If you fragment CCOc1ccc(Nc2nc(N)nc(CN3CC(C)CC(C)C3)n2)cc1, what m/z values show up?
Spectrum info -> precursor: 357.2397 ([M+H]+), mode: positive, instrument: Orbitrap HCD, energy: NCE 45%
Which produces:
	{126.127, 100} C8H16N+
	{357.239, 21} C19H29N6O+
	{232.119, 20} C11H14N5O+
	{355.224, 14}
	{83.085, 10} C6H11+
	{55.054, 9} C4H7+
	{58.065, 4} C3H8N+
	{111.104, 4} C7H13N+
